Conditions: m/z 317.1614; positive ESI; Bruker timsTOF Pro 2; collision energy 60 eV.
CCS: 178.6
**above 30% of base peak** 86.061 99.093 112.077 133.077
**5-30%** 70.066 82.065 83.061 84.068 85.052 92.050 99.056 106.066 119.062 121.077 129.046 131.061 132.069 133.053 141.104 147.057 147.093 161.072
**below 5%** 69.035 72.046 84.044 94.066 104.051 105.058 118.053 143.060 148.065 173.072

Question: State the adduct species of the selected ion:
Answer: [M+H]+
Question: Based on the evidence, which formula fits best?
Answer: C16H20N4O3
Question: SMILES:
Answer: N1CCN(CC(=O)N2CC(=O)Nc3ccccc32)C(C)CC1=O
